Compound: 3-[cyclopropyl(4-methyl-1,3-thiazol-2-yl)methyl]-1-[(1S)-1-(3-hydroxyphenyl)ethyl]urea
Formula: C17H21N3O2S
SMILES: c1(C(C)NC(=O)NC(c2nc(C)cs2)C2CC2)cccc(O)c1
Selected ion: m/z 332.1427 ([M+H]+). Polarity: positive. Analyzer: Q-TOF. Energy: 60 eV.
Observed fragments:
DOMINANT [> 30 %]: m/z 137.030 150.038 152.054
INTERMEDIATE [5–30 %]: m/z 91.055 112.022 113.029 118.066 119.074
MINOR [≤ 5 %]: m/z 77.039 80.051 103.055 121.066 136.022
Collision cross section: 176.0
